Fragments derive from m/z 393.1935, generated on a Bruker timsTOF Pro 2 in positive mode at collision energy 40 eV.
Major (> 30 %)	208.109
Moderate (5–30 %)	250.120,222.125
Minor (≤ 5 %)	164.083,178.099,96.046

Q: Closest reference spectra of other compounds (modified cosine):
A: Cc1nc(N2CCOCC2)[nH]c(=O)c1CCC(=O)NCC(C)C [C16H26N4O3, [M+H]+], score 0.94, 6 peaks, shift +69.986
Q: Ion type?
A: [M+H]+
Q: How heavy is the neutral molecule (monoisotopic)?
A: 392.1848
Q: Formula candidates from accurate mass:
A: C15H30ClN6O2P (+1.5 ppm), C15H29F4N2O3P (+2.6 ppm), C22H24N4O3 (+3.5 ppm); 89 CHNOPSFCl formulas within 10 ppm
Q: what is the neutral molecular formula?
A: C22H24N4O3
Q: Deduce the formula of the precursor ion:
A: C22H25N4O3+
Q: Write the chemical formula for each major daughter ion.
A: 250.120 C12H16N3O3+, 222.125 C11H16N3O2+, 208.109 C10H14N3O2+
Q: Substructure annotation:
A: amide, benzene ring, morpholine, pyrimidine
Q: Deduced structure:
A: Cc1nc(N2CCOCC2)[nH]c(=O)c1CCC(=O)Nc1cccc2ccccc12
